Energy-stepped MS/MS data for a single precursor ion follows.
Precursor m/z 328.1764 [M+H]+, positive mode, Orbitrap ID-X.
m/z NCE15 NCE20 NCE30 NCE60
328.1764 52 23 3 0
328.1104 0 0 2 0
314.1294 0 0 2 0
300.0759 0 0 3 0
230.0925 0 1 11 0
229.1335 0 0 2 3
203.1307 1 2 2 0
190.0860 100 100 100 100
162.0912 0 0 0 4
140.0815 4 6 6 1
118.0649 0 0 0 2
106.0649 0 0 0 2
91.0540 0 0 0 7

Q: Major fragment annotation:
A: 190.0860 C11H12NO2+
Q: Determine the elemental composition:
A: C17H21N5O2
Q: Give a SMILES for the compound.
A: O=C(c1ccc(N2CCOCC2)cc1)N1CC(Cn2ccnn2)C1
